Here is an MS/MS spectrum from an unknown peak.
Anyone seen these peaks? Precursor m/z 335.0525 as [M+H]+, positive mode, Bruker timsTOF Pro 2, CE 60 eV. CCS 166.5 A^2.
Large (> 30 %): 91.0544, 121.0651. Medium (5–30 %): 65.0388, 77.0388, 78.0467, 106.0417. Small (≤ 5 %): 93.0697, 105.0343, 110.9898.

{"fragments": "121.0651 C8H9O+, 106.0417 C7H6O+, 91.0544 C7H7+, 78.0467 C6H6+, 77.0388 C6H5+, 65.0388 C5H5+", "formula": "C15H14N2O3S2", "smiles": "c1cc(CS(=O)Cc2noc(-c3ccsc3)n2)cc(OC)c1"}
